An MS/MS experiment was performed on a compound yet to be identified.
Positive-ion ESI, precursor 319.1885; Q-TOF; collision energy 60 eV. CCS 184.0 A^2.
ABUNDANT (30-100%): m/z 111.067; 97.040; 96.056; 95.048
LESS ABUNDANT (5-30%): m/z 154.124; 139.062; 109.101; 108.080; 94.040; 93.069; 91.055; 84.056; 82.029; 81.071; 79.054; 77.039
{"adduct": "[M+H]+", "formula": "C15H22N6O2", "smiles": "Cc1nc(Cn2cc(C(=O)NCC3(C)CCCCC3)nn2)no1"}
